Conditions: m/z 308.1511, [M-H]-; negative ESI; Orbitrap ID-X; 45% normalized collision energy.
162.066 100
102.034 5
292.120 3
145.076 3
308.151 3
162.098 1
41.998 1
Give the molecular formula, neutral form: C17H19N5O
Formula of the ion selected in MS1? C17H18N5O-
What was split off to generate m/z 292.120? CH4
Best-matching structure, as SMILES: Cc1c(NC(=O)c2cc(C#N)cc(N(C)C)c2)n[nH]c1C1CC1
